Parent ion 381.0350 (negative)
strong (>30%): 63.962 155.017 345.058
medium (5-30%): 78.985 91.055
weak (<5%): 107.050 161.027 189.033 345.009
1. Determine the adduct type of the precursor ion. [M+Cl]-
2. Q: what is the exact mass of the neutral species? 346.0657
3. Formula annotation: C13H18N2O5S2
4. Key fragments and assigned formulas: 345.058 C13H17N2O5S2-; 155.017 C7H7O2S-; 91.055 C7H7-; 78.985 CH3O2S-; 63.962 O2S-
5. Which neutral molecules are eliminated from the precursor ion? ClH (hydrogen chloride) to 345.058
6. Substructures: amide; sulfone; sulfonamide; benzene ring
7. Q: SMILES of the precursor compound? Cc1ccc(S(=O)(=O)NNC(=O)CC2CCS(=O)(=O)C2)cc1
8. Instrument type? Orbitrap ID-X, MSn scans merged into one pseudo-MS2
9. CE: merged NCE 15/20/40/60
